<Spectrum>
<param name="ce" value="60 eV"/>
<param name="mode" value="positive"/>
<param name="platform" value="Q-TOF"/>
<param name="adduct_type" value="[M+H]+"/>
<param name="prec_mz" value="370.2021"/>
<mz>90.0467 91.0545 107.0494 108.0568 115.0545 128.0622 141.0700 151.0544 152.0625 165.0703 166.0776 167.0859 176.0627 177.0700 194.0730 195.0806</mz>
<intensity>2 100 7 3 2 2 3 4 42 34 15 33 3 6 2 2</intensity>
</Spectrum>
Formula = C22H27NO4
Smiles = COc1ccc(CN2CCOC3(CCOC3)C2)cc1OCc1ccccc1
